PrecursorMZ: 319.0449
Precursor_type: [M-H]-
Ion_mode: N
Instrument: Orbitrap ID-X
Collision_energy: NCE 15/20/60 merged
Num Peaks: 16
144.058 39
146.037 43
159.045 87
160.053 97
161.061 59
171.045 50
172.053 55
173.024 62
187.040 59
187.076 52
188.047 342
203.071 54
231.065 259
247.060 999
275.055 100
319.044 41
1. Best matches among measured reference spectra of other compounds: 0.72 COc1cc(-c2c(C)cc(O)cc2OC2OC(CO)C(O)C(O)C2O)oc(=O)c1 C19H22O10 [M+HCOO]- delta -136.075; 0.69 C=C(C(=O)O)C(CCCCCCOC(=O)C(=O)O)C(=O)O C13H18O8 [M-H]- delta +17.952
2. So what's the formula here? C15H12O8
3. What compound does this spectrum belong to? alternarian acid
4. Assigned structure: O=C(O)c1c(O)cc(OC)cc1-c1c(C)cc(C(=O)O)oc1=O
